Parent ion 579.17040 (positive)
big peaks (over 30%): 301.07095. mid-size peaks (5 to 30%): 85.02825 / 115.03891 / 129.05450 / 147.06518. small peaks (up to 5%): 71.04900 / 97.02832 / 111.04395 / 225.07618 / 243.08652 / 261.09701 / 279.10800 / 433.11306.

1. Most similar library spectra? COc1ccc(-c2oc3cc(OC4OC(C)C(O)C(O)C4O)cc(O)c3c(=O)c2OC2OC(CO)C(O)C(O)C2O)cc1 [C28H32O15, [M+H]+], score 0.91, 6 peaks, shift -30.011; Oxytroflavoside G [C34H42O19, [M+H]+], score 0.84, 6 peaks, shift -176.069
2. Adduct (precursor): [M+H]+
3. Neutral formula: C27H30O14
4. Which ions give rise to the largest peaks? 301.07095 C16H13O6+, 243.08652 C11H15O6+, 225.07618 C11H13O5+, 147.06518 C6H11O4+, 129.05450 C6H9O3+, 115.03891 C5H7O3+, 85.02825 C4H5O2+, 71.04900 C4H7O+
5. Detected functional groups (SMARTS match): phenol; alcohol; methoxy; glycoside; benzene ring
6. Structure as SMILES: c1cc(-c2oc3cc(OC)cc(O)c3c(=O)c2OC2OC(CO)C(O)C2OC2OC(C)C(O)C(O)C2O)ccc1O
7. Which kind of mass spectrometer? Orbitrap ID-X
8. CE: NCE 15
